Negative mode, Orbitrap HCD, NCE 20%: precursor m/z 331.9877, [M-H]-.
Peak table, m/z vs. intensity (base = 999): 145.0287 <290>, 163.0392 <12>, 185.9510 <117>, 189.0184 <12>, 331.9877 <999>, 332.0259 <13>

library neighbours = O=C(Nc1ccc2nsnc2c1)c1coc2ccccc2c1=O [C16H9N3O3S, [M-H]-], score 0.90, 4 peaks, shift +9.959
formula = C16H9Cl2NO3
precursor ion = C16H8Cl2NO3-
fragments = 185.9510 C7H2Cl2NO-
smiles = c1c(Cl)cc(Cl)cc1NC(=O)c1cc(=O)c2ccccc2o1
